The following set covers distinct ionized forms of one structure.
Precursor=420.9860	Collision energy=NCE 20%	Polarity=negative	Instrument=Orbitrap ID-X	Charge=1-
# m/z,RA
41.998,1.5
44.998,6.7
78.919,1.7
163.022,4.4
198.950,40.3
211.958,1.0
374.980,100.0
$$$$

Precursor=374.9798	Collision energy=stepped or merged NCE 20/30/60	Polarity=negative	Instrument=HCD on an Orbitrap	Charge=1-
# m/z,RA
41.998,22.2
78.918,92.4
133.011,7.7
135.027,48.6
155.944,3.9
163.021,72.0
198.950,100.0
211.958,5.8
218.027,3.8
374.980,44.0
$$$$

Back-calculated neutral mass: 375.9878 from 420.9860 as [M+HCOO]-, 375.9871 from 374.9798 as [M-H]-.
FORMULA: C16H13BrN2O2S
FRAGMENTS: from the [M-H]- precursor, 198.950 C6H4BrN2O-, 163.021 C9H7OS-, 135.027 C8H7S-, 78.918 Br-, 41.998 CNO-
SMILES: O=C(NCC(c1ccsc1)c1ccco1)c1cncc(Br)c1
